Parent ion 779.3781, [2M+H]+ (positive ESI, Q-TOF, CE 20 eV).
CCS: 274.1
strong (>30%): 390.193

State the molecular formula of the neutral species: C22H23N5O2.
